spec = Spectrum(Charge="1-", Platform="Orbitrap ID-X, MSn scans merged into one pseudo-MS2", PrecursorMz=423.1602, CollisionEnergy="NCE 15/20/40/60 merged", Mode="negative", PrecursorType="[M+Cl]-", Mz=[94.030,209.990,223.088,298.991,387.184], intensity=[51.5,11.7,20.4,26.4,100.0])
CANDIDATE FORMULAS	C16H30F2O8 (-0.2 ppm), C20H33FO2S2 (+0.5 ppm), C21H29N2O3P (-2.0 ppm), C23H24N4O2 (+2.2 ppm), C11H28N6O9 (-2.5 ppm); 45 CHNOPSFCl formulas within 5 ppm
FORMULA	C23H24N4O2
FRAGMENTS	387.184 C23H23N4O2-, 223.088 C14H11N2O-
SMILES	Cc1ccc(Cc2ccccn2)cc1NC(=O)c1cncc(N2CCOCC2)c1
